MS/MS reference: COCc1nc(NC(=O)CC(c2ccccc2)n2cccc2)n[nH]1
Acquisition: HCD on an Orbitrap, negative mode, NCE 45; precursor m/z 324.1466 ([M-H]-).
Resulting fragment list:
picco 257.104 int. 86
picco 153.041 int. 65
picco 127.062 int. 100
picco 113.046 int. 3
picco 83.036 int. 4
picco 66.034 int. 75
